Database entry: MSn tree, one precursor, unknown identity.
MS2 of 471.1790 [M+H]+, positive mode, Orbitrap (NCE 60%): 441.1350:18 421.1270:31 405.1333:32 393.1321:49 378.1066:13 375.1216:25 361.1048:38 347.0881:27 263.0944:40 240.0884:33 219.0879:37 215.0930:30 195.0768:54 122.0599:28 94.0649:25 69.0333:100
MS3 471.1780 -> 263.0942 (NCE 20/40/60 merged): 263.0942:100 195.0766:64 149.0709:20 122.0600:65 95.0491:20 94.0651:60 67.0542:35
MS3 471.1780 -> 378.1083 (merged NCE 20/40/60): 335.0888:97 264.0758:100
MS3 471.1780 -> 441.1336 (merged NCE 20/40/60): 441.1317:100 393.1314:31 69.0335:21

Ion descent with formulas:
C22H24FN6O5+ -(C10H12N2O3)-> C12H12FN4O2+
C22H24FN6O5+ -(C2H6)-> C20H18FN6O5+
{"formula": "C22H23FN6O5", "smiles": "COc1cc(Nc2ncc(F)c(Nc3ccc4c(n3)NC(=O)C(C)(C)O4)n2)cc(OC)c1OC"}
